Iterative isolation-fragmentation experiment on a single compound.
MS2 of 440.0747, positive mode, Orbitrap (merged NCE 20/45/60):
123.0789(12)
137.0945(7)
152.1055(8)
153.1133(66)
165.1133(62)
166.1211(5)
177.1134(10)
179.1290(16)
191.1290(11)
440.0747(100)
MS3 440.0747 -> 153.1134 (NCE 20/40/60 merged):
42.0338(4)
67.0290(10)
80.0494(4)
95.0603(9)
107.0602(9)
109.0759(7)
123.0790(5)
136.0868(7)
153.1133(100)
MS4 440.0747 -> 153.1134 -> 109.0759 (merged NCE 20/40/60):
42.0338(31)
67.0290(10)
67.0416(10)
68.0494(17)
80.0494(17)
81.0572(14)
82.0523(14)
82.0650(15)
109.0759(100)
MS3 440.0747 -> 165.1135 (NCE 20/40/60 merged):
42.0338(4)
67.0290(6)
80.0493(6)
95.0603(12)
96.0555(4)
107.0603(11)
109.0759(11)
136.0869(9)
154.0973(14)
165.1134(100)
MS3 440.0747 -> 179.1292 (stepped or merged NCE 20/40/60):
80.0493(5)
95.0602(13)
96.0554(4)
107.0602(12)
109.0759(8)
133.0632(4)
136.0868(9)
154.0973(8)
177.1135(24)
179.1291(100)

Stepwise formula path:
C17H23BrN5O2S+ -(C10H10BrNO2S)-> C7H13N4+ -(CH4N2)-> C6H9N2+
C17H23BrN5O2S+ -(C9H10BrNO2S)-> C8H13N4+
C17H23BrN5O2S+ -(C8H8BrNO2S)-> C9H15N4+
Adduct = [M+H]+
Formula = C17H22BrN5O2S
Smiles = c1(C)cc(N(C)C)nc(N2CCN(S(=O)(=O)c3ccc(Br)cc3)CC2)n1
